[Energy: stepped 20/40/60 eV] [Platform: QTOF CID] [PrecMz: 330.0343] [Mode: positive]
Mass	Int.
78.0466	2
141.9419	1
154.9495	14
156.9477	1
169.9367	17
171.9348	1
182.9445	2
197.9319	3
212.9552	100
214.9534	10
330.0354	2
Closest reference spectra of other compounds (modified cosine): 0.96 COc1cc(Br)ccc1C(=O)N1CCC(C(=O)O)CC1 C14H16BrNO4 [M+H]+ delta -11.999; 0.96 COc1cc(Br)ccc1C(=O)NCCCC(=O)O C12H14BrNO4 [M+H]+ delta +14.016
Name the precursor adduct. [M+H]+
From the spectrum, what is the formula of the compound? C13H16BrNO4
Key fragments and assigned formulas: 212.9552 C8H6BrO2+; 197.9319 C7H3BrO2+; 169.9367 C6H3BrO+; 154.9495 C6H4Br+
RDBE: 6
Substructure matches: carboxylic acid, amide, methoxy, benzene ring, aryl bromide
Molecular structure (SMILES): CCN(CCC(=O)O)C(=O)c1ccc(Br)cc1OC
Putative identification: 3-[1-(4-bromo-2-methoxyphenyl)-N-ethylformamido]propanoic acid
